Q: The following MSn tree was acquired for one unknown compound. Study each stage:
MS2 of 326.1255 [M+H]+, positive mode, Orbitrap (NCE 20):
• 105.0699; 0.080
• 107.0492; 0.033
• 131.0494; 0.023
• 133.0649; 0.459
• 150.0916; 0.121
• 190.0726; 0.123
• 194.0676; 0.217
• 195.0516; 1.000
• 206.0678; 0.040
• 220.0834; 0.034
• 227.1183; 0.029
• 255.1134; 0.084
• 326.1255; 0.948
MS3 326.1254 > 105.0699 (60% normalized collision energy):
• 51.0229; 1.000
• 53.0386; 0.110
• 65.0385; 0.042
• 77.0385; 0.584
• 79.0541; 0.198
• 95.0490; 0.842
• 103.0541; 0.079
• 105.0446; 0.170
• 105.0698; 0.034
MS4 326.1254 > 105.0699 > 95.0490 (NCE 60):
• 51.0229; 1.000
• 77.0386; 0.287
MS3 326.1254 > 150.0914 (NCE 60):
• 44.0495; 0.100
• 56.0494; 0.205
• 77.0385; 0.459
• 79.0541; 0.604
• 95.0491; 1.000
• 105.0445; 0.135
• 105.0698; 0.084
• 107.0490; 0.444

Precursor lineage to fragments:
C16H16N5O3+ -(C8H7N5O3)-> C8H9+
C16H16N5O3+ -(C7H4N4O2)-> C9H12NO+
- Formula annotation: C16H15N5O3
- What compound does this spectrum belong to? 6-methyl-3-(3-phenoxyazetidine-1-carbonyl)-1H,6H,7H-pyrazolo[4,3-d]pyrimidin-7-one
- Can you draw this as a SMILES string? Cn1cnc2c(C(=O)N3CC(Oc4ccccc4)C3)[nH]nc2c1=O
